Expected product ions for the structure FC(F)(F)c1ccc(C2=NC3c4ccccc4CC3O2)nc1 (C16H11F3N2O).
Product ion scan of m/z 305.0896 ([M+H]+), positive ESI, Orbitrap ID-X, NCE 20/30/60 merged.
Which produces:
m/z=115.0541, abundance=100, ann=C9H7+; m/z=305.0898, abundance=66, ann=C16H12F3N2O+; m/z=133.0647, abundance=35, ann=C9H9O+; m/z=164.0318, abundance=34; m/z=105.0698, abundance=8, ann=C8H9+; m/z=173.0322, abundance=5, ann=C7H4F3N2+; m/z=192.0267, abundance=4, ann=C10H4F2NO+; m/z=277.0950, abundance=4, ann=C15H12F3N2+
